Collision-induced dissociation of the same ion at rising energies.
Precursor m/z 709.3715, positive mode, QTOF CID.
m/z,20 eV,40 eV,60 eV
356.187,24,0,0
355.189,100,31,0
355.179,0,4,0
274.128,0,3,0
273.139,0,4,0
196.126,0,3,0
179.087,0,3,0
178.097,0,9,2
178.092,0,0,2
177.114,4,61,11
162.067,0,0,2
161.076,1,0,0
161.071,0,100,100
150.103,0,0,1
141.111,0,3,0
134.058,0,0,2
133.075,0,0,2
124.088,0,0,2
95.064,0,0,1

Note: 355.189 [C18H23N6O2+] is the top peak at low CE, replaced by 161.071 [C9H9N2O+] once the energy is high.
ADDUCT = [2M+H]+
FRAGMENTS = 355.189 C18H23N6O2+; 177.114 C9H13N4+; 161.071 C9H9N2O+
FORMULA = C18H22N6O2
NAME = 6-(cyclopropylamino)-N-[(3S)-2-(1-methyl-1H-pyrazol-4-yl)-6-oxopiperidin-3-yl]pyridine-3-carboxamide
SMILES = Cn1cc(C2NC(=O)CCC2NC(=O)c2ccc(NC3CC3)nc2)cn1
